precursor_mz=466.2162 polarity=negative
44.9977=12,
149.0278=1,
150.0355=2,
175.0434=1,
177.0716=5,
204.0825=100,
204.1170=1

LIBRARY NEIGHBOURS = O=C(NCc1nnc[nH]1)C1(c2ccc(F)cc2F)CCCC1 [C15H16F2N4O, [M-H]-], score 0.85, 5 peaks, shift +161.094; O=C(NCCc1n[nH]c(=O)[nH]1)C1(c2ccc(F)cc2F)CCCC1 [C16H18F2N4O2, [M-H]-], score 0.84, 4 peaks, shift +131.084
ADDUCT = [M+HCOO]-
FORMULA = C22H29F2N3O3
PRECURSOR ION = C23H30F2N3O5-
FRAGMENTS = 204.0825 C12H11FNO-; 177.0716 C11H10FO-
SMILES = O=C1CC(NC(=O)C2(c3ccc(F)cc3F)CCCC2)CN1CCN1CCOCC1
INSTRUMENT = Orbitrap ID-X
COLLISION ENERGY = 60% (normalized)
